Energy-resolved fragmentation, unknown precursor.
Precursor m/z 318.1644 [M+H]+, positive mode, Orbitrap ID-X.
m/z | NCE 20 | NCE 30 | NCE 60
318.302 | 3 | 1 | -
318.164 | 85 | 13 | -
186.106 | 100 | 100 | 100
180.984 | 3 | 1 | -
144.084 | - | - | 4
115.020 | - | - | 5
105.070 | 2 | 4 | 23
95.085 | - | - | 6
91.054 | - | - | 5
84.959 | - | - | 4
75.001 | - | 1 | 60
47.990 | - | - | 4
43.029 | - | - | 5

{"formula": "C17H23N3OS", "smiles": "CCCCCCc1nnc(NC(=O)CCc2ccccc2)s1"}
